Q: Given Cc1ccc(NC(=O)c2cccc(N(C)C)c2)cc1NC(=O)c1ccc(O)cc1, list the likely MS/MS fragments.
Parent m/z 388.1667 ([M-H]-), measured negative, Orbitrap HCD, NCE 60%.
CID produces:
41.9981 7
80.0501 2
93.0341 100
104.0502 3
147.0559 27
163.0872 5
187.0870 2
227.1184 2
252.1135 5
253.1210 3
268.1447 15
278.0923 7
